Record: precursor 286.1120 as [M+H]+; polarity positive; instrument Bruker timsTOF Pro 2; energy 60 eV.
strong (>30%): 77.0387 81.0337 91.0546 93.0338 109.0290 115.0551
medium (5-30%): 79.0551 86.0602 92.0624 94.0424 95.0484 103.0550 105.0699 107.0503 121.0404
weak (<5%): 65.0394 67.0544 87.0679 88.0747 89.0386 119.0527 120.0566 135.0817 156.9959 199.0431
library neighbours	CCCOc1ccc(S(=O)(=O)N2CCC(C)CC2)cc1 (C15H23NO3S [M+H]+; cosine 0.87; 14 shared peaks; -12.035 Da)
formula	C13H19NO4S
fragments	115.0551 C9H7+; 107.0503 C7H7O+; 105.0699 C8H9+; 93.0338 C6H5O+; 91.0546 C7H7+; 86.0602 C4H8NO+; 79.0551 C6H7+; 77.0387 C6H5+
rdbe	5
groups	sulfonamide; benzene ring; morpholine
smiles	CCCOc1ccc(S(=O)(=O)N2CCOCC2)cc1
name	4-(4-propoxybenzenesulfonyl)morpholine
